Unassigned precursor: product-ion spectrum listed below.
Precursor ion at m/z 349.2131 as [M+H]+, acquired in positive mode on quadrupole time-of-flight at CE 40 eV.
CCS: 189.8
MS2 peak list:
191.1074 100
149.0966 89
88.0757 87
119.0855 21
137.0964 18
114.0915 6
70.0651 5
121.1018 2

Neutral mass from [M+H]+: 349.2131 - 1.0073 = 348.2058 Da.
Exam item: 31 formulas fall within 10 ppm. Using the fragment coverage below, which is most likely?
C12H28N8O2S +0.7 ppm, 70%
C19H28N2O4 +2.6 ppm, 100%
C17H25FN6O -4.5 ppm, 100%
C13H29N6O3P +5.6 ppm, 70%
C24H28O2 -8.9 ppm, 70%
Tied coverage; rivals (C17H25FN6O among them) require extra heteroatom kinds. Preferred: C19H28N2O4, +2.6 ppm, RDBE 7.
Peak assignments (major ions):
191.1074 C12H15O2+, loss of C7H14N2O2
149.0966 C10H13O+, loss of C9H16N2O3
137.0964 C9H13O+, loss of C10H16N2O3
119.0855 C9H11+, loss of C10H18N2O4
114.0915 C6H12NO+, loss of C13H17NO3
88.0757 C4H10NO+, loss of C15H19NO3
70.0651 C4H8N+, loss of C15H21NO4
Output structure Cc1cc(C)c(C)c(OCCC(=O)NC(C)C(=O)N2CCOCC2)c1, formula C19H28N2O4.
